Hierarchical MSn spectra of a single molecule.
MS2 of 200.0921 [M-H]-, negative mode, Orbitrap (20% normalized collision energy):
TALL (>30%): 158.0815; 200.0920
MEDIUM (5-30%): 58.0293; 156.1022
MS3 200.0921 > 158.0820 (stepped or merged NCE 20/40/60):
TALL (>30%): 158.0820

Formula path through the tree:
C9H14NO4- -(C2H2O)-> C7H12NO3-
Which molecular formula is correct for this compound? C9H15NO4
Inferred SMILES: CC(=O)NC(C(=O)O)C1CCOCC1
